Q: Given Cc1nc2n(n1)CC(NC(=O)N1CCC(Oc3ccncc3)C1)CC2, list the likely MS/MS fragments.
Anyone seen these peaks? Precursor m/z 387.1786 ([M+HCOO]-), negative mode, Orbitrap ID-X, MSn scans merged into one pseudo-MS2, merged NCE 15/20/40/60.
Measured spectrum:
41.003  2 | 44.998  30
66.035  2 | 94.030  100
246.136  4 | 341.173  43
